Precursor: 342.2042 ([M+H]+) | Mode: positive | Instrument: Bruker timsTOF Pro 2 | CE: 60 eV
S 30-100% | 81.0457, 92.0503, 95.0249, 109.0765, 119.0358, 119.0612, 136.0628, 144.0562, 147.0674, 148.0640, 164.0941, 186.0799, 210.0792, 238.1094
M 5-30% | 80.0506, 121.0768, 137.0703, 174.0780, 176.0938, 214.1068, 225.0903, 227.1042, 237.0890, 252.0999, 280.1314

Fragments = 136.0628 C5H6N5+, 119.0612 C7H7N2+, 95.0249 C4H3N2O+
Diagnostic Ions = 136.0628 = protonated adenine
Formula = C17H23N7O
Rdbe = 10
Groups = aniline nitrogen, imidazole, pyrazole, pyrimidine
Smiles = c1(NC2CCOC2c2ccnn2C(C)C)ncnc2c1ncn2CC
Name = 9-ethyl-N-[(2S,3S)-2-[1-(propan-2-yl)-1H-pyrazol-5-yl]oxolan-3-yl]-9H-purin-6-amine
